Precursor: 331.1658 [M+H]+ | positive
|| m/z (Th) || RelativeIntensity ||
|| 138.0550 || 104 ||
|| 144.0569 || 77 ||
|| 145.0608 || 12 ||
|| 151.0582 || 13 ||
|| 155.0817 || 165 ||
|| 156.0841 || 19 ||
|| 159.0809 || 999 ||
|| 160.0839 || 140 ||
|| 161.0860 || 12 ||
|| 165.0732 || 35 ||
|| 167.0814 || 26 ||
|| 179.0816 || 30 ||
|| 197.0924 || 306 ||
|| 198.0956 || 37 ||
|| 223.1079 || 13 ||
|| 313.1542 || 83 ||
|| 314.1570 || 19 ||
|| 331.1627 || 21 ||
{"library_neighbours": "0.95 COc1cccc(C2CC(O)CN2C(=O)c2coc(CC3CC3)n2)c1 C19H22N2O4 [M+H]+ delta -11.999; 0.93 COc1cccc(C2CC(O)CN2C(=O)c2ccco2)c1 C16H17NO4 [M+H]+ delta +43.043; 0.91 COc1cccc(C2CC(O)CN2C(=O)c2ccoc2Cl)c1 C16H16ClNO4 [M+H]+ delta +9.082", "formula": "C18H22N2O4", "fragments": "313.1542 C18H21N2O3+, 197.0924 C9H13N2O3+, 159.0809 C11H11O+, 155.0817 C7H11N2O2+, 144.0569 C10H8O+, 138.0550 C7H8NO2+", "smiles": "COc1cccc(C2CC(O)CN2C(=O)c2cc(C(C)C)on2)c1", "instrument": "Bruker timsTOF Pro 2", "collision_energy": "20 eV", "ccs": "181.6"}
